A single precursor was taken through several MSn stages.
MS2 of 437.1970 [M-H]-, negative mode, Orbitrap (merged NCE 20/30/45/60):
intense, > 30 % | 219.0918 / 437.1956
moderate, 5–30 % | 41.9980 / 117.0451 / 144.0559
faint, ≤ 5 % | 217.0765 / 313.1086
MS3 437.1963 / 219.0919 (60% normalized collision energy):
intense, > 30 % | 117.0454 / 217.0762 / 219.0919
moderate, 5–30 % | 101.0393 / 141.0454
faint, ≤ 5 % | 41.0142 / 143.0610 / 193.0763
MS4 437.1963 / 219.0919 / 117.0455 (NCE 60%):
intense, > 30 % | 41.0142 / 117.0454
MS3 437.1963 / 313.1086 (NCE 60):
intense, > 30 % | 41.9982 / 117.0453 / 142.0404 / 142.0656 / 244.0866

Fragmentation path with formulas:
C27H25N4O2-, minus C12H14N2O2 gives C15H11N2-, minus C8H6 gives C7H5N2-
C27H25N4O2-, minus C8H12O gives C19H13N4O-
{"formula": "C27H26N4O2", "smiles": "COCCn1cc(C(=O)NC(Cc2ccccc2)c2nc3ccccc3[nH]2)c2ccccc21"}
